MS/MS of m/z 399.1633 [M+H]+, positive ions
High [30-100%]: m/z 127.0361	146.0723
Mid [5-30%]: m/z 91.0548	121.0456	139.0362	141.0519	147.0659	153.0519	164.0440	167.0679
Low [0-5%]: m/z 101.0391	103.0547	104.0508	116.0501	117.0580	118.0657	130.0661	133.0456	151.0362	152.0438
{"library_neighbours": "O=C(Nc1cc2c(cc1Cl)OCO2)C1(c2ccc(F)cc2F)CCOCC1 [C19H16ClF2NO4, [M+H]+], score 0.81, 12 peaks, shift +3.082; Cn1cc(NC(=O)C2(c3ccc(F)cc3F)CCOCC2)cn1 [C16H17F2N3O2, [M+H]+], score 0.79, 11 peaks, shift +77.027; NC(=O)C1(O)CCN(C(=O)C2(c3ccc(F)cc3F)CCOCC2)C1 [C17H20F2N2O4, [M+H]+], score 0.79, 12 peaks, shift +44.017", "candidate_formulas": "C21H20F2N4O2 (+1.5 ppm), C26H23ClN2 (+2.6 ppm), C13H24F2N6O4S (+3.1 ppm), C16H23FN6O3S (+6.0 ppm), C13H21F3N6O5 (+8.7 ppm); 133 CHNOPSFCl formulas within 10 ppm", "formula": "C21H20F2N4O2", "smiles": "O=C(Cn1cc(-c2ccccc2)nn1)NC1(c2ccc(F)cc2F)CCOCC1", "instrument": "Bruker timsTOF Pro 2", "collision_energy": "60 eV", "ccs": "197.4"}
